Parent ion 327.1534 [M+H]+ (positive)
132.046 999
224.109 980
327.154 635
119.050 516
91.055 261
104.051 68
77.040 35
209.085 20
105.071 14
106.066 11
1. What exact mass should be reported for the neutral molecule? 326.1453
2. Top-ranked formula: C19H22N2OS
3. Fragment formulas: 224.109 C15H14NO+; 132.046 C8H6NO+; 119.050 C8H7O+; 104.051 C4H10NS+; 91.055 C7H7+
4. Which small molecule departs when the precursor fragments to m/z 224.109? C4H9NS
5. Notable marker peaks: 91.055 = benzyl/tropylium; 77.040 = phenyl
6. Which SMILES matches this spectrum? Cc1ccc(C(=O)Nc2ccccc2CN2CCSCC2)cc1
7. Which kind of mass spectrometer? Bruker timsTOF Pro 2
8. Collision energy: 20/40/60 eV combined
9. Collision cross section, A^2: 179.3
